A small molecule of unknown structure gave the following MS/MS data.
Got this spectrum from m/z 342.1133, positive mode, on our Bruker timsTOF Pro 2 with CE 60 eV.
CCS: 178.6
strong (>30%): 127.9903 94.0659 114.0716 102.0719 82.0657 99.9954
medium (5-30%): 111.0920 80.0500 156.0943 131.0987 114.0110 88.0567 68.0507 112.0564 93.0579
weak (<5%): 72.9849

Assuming [M+H]+, subtracting the adduct gives 342.1133 - 1.0073 = 341.1060 Da for the neutral.
Elemental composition C14H17ClFN5O2 (+1.6 ppm, RDBE 8), picked from 73 formulas within 10 ppm.
Interpretation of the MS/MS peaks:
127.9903 C5H3ClNO+, loss of C9H15FN4O
114.0716 C6H9FN+, loss of C8H9ClN4O2
111.0920 C6H11N2+, loss of C8H7ClFN3O2
102.0719 C5H9FN+, loss of C9H9ClN4O2
99.9954 C4H3ClN+, loss of C10H15FN4O2
82.0657 C5H8N+, loss of C9H10ClFN4O2
80.0500 C5H6N+, loss of C9H12ClFN4O2
The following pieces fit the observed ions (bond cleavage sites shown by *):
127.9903 *C(=O)c1cc(Cl)c[nH]1
114.0716 *CC1CC(F)CN1C*
99.9954 *c1cc(Cl)c[nH]1
The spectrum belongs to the C14H17ClFN5O2 compound Cc1nc(CN2CC(F)CC2CNC(=O)c2cc(Cl)c[nH]2)no1.
